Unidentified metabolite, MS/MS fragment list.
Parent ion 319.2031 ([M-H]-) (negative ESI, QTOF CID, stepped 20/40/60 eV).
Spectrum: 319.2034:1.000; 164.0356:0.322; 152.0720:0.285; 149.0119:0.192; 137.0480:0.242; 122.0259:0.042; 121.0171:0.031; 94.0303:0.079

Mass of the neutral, [M-H]- basis: 319.2031 + 1.0073 = 320.2104 Da
15 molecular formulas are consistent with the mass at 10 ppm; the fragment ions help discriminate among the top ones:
C18H28N2O3 +1.2 ppm, 76%
C16H30F2N2S +1.9 ppm, 43%
C11H25FN8O2 +6.0 ppm, 53%
Scoring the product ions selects C18H28N2O3 (mass error +1.2 ppm, RDBE 6).
Explaining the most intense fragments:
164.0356 C8H6NO3-, loss of C10H21N
152.0720 C8H10NO2-, loss of C10H17NO
137.0480 C7H7NO2-, loss of C11H20NO
94.0303 C5H4NO-, loss of C13H23NO2
Answer: N-(3,5-dimethoxyphenyl)-2-[(3,4-dimethylcyclohexyl)amino]acetamide; C18H28N2O3; COc1cc(NC(=O)CNC2CCC(C)C(C)C2)cc(OC)c1
